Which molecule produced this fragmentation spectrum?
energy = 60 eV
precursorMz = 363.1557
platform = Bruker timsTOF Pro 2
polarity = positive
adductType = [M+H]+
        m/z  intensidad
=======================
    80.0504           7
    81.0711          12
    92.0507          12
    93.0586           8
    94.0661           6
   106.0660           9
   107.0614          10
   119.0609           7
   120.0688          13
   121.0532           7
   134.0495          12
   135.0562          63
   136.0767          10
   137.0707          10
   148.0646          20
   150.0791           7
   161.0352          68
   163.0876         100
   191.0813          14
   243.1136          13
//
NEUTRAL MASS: 362.1478
PRECURSOR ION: C18H23N2O6+
FRAGMENTS: 191.0813 C10H11N2O2+; 163.0876 C9H11N2O+; 161.0352 C8H5N2O2+; 148.0646 C8H8N2O+; 135.0562 C7H7N2O+
FORMULA: C18H22N2O6
RDBE: 9
GROUPS: carboxylic acid, amide, methoxy, carbamate, benzene ring
SMILES: COc1cc(NC(=O)CC2(C(=O)O)CCCC2)ccc1N1CCOC1=O
NAME: 1-({[3-methoxy-4-(2-oxo-1,3-oxazolidin-3-yl)phenyl]carbamoyl}methyl)cyclopentane-1-carboxylic acid
